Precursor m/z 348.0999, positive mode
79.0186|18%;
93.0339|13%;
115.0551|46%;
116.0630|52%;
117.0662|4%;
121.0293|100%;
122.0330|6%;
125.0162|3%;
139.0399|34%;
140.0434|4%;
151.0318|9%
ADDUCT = [M+H]+
CANDIDATE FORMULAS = C10H20Cl2FN5O3 (-0.3 ppm), C18H18ClNO4 (+0.5 ppm), C12H20ClF2NO6 (-6.0 ppm); 88 CHNOPSFCl formulas within 10 ppm
FORMULA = C18H18ClNO4
PRECURSOR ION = C18H19ClNO4+
NAME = 5-({1-[1-(3-chlorophenyl)cyclopropyl]-N-methylformamido}methyl)-2-methylfuran-3-carboxylic acid
SMILES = Cc1oc(CN(C)C(=O)C2(c3cccc(Cl)c3)CC2)cc1C(=O)O
INSTRUMENT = Bruker timsTOF Pro 2
COLLISION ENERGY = 60 eV
CCS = 181.8
